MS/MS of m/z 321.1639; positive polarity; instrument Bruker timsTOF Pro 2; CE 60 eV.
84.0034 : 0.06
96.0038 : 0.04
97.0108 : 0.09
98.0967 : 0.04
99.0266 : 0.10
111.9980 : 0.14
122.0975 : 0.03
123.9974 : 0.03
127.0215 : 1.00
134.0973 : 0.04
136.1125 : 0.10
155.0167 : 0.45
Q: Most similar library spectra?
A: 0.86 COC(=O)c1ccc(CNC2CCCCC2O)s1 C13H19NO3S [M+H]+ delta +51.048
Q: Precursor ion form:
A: [M+H]+
Q: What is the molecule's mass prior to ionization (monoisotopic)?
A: 320.1558
Q: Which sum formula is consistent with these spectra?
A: C17H24N2O2S
Q: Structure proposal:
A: COC(=O)c1ccc(CN2CC3CN4CCCCC4C3C2)s1
Q: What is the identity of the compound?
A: methyl 5-({decahydro-1H-pyrrolo[3,4-a]indolizin-2-yl}methyl)thiophene-2-carboxylate
